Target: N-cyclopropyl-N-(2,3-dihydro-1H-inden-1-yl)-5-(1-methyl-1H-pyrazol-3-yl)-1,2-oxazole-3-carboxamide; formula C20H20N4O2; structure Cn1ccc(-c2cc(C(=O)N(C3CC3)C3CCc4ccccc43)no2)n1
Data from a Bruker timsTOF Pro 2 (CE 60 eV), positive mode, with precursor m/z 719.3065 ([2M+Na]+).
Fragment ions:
n	ProductMz	Relative [%]
1	115.055	4
2	117.071	100
3	172.049	29
4	255.086	29
5	286.095	2
6	288.112	3
CCS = 274.6
